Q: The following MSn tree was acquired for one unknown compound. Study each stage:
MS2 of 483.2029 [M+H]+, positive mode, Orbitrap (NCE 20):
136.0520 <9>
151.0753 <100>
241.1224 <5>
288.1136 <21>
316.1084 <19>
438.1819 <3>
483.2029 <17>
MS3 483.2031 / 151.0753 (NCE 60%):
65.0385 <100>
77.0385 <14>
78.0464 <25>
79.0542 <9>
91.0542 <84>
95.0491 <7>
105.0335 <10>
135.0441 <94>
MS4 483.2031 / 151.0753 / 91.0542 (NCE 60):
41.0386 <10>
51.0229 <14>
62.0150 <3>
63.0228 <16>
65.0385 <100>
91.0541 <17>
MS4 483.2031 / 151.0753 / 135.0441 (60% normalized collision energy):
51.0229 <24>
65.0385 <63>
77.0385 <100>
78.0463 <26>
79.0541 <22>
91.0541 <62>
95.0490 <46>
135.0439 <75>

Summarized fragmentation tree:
C28H27N4O4+, minus C19H16N4O2 gives C9H11O2+, minus C2H4O2 gives C7H7+
C28H27N4O4+, minus C19H16N4O2 gives C9H11O2+, minus CH4 gives C8H7O2+
Which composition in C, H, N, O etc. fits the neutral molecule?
C28H26N4O4
Putative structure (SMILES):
COc1cccc(CNC(=O)Cn2c3ccccc3c3ncn(Cc4ccccc4)c(=O)c32)c1OC
